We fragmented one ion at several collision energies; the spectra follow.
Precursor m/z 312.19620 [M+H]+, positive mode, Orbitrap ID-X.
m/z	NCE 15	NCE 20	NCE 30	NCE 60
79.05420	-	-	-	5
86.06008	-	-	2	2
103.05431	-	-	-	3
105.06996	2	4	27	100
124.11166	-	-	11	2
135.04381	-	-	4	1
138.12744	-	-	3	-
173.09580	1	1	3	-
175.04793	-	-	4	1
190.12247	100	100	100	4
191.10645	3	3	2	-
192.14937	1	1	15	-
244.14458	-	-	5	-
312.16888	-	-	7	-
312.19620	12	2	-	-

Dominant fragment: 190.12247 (C12H16NO+) at low energy, 105.06996 (C8H9+) at high energy.
Fragments: 190.12247 C12H16NO+, 105.06996 C8H9+
Formula: C20H25NO2
Smiles: Cc1ccc(OCCCC(=O)NCCc2ccccc2)c(C)c1
